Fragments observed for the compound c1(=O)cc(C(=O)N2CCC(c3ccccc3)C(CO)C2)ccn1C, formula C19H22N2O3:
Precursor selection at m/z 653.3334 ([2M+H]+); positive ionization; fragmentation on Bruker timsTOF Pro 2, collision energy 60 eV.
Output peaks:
mass <- c(80.0499, 91.0541, 108.0447, 117.0704, 122.0600, 129.0700, 131.0848, 136.0400, 143.0863, 145.1016, 154.0505, 157.1020, 165.0673, 172.1127, 177.0662, 179.0828, 205.0979, 231.1141, 309.1604, 327.1713)
abundance <- c(0.04, 0.02, 0.08, 0.09, 0.09, 0.06, 0.02, 0.74, 0.06, 0.07, 0.03, 0.08, 0.05, 0.03, 0.24, 0.13, 0.17, 0.03, 0.33, 1.00)
ann <- c("C5H6N+", "C7H7+", "C6H6NO+", "C9H9+", "C7H8NO+", "C10H9+", "C10H11+", "C7H6NO2+", "C11H11+", "C11H13+", NA, "C12H13+", "C8H9N2O2+", "C12H14N+", "C9H9N2O2+", "C9H11N2O2+", "C11H13N2O2+", "C13H15N2O2+", "C19H21N2O2+", "C19H23N2O3+")
Collision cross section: 249.9
